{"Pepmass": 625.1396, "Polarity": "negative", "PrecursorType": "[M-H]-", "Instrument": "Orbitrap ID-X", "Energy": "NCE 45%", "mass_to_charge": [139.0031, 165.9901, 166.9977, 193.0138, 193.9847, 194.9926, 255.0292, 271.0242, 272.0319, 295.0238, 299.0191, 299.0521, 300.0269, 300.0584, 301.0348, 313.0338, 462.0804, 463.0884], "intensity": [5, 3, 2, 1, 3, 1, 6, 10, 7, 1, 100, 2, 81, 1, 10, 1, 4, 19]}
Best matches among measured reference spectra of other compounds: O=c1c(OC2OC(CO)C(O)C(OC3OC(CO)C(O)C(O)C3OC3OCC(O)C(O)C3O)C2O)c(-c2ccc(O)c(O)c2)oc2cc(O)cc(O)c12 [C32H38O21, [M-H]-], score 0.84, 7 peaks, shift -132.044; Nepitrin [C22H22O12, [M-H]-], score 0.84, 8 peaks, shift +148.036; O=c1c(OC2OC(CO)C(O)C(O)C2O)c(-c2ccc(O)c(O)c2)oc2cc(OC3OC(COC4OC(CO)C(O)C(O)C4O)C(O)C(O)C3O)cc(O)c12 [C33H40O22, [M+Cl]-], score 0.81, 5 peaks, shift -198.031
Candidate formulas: C30H32Cl2F3N2O3P (-1.7 ppm), C27H30O17 (-2.3 ppm), C25H26ClF3N8O4S (+4.9 ppm); 554 CHNOPSFCl formulas within 5 ppm
What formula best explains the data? C27H30O17
Interpreted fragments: 463.0884 C21H19O12-; 300.0269 C15H8O7-; 299.0191 C15H7O7-
Mass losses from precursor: C6H10O5 (an anhydrohexose) to 463.0884
Determine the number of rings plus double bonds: 13
Based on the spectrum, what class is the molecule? Phenylpropanoids and polyketides / Flavonoids
Structure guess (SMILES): O=c1c(OC2OC(CO)C(O)C(O)C2O)c(-c2ccc(O)cc2)oc2c(OC3OC(CO)C(O)C(O)C3O)c(O)cc(O)c12
Which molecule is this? Linocinamarin
